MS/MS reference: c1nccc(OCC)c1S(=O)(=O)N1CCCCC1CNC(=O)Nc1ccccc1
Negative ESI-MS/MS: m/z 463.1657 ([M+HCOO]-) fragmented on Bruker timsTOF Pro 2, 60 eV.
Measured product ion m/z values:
mz <- c(78.0337, 92.0497, 93.0211, 94.0282, 109.0161, 141.9971, 156.9839, 173.0031, 188.1183, 252.0812, 270.0910, 296.0704)
intensity <- c(5.2, 77.9, 22.8, 11.6, 16.1, 7.2, 27.6, 8.0, 6.6, 85.0, 100.0, 26.3)
ion <- c("C5H4N-", "C6H6N-", NA, "C5H4NO-", NA, "C5H4NO2S-", NA, "C5H5N2O3S-", "C11H14N3-", "C11H14N3O2S-", "C11H16N3O3S-", "C12H14N3O4S-")
CCS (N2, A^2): 208.2
